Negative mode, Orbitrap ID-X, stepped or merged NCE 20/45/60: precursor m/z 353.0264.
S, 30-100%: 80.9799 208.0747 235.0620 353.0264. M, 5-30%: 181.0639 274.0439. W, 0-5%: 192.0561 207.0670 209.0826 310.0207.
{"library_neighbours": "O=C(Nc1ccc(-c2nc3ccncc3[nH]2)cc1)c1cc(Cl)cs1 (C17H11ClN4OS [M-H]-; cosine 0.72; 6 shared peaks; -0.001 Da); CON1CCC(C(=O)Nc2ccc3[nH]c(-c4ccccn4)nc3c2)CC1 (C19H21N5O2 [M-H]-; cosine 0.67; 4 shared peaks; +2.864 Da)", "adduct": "[M-H]-", "candidate_formulas": "C17H11ClN4OS (-1.5 ppm), C18H12ClN2O2P (+3.3 ppm), C10H13ClF5N2O2P (+3.8 ppm); 78 CHNOPSFCl formulas within 5 ppm", "formula": "C17H11ClN4OS", "fragments": "235.0620 C13H7N4O-, 209.0826 C12H9N4-, 208.0747 C12H8N4-, 207.0670 C12H7N4-, 80.9799 C4HS-", "smiles": "O=C(Nc1ccc(-c2nc3ccncc3[nH]2)cc1)c1csc(Cl)c1"}
